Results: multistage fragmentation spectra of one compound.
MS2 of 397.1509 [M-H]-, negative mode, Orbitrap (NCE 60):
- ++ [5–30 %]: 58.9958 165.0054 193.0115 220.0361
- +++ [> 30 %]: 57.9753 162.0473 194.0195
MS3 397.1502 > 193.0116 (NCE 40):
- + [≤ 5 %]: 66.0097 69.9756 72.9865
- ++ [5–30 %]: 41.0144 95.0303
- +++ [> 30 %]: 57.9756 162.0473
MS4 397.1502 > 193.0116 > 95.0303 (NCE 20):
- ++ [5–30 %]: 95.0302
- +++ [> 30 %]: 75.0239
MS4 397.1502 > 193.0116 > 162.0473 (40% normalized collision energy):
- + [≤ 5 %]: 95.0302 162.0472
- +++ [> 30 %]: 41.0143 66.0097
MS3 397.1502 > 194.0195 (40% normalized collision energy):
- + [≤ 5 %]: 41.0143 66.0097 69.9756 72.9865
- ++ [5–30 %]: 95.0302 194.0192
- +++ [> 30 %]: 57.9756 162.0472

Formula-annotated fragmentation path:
C21H22FN4OS- -(C13H17NO)-> C8H5FN3S-
What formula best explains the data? C21H23FN4OS
Translate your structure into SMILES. CC(CCc1ccccc1)NC(=O)C(C)Sc1n[nH]c(-c2ccccc2F)n1
